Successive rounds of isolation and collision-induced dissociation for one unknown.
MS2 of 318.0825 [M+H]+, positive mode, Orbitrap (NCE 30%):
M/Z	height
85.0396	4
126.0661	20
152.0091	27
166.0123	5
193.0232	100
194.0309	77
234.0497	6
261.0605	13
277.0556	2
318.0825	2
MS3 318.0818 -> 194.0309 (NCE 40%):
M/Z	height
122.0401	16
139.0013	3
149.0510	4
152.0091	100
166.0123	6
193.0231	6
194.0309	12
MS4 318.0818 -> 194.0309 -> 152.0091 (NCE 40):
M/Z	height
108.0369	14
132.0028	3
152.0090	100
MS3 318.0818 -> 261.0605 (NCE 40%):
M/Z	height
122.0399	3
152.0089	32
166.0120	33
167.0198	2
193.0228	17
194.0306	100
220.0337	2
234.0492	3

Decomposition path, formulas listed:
C14H13FN5OS+ -(C5H6N3O)-> C9H7FN2S+ -(CH2N2)-> C8H5FS+
Which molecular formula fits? C14H12FN5OS. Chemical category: Thiazoles. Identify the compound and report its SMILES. CC(=NNc1nc(-c2ccc(F)cc2)cs1)c1nonc1C.
